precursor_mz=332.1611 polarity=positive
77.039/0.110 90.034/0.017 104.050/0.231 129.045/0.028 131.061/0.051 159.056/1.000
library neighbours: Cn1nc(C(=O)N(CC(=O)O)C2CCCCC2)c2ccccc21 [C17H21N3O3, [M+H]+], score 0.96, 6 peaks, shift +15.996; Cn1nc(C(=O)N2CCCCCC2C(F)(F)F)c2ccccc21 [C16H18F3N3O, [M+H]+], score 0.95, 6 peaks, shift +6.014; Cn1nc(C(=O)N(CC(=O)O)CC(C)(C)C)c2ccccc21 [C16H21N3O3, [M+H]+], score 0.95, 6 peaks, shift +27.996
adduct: [M+H]+
neutral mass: 331.1532
formula: C17H21N3O4
rdbe: 9
smiles: C(=O)(O)CCN(CC1CCCO1)C(=O)c1nn(C)c2ccccc12
instrument: Bruker timsTOF Pro 2
collision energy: 60 eV
ccs: 176.8
